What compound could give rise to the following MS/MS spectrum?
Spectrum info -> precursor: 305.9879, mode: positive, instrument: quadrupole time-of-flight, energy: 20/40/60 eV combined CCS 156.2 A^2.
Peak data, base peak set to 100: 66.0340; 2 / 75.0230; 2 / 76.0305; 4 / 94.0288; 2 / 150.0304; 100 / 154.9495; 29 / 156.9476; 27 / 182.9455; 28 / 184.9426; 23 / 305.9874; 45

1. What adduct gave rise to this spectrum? [M+H-NH3]+
2. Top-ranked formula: C12H11BrN4O2
3. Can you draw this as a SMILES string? Cn1cc(C(N)=O)c(NC(=O)c2ccc(Br)cc2)n1
